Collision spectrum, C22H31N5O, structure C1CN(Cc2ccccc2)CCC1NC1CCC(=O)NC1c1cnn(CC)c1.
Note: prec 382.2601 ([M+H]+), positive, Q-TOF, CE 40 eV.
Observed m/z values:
[91.0548, 100], [146.0971, 5], [172.1127, 25], [174.1284, 56], [192.1142, 2]
CCS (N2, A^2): 195.1
